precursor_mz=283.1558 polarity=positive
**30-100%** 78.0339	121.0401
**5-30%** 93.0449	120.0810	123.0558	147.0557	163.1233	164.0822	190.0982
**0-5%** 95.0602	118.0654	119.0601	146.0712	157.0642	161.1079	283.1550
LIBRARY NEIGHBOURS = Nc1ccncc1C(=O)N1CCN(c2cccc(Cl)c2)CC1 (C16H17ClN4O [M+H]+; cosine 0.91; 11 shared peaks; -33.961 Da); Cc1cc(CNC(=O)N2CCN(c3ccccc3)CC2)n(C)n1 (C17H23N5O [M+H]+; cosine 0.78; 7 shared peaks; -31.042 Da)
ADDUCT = [M+H]+
CANDIDATE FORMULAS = C16H18N4O (+1.6 ppm), C8H22N6O3S (+3.9 ppm), C10H23ClN4O3 (+9.4 ppm); 18 CHNOPSFCl formulas within 10 ppm
FORMULA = C16H18N4O
PRECURSOR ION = C16H19N4O+
FRAGMENTS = 121.0401 C6H5N2O+; 120.0810 C8H10N+; 78.0339 C5H4N+
SMILES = Nc1ccncc1C(=O)N1CCN(c2ccccc2)CC1
INSTRUMENT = Bruker timsTOF Pro 2
COLLISION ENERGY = 40 eV
CCS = 171.9
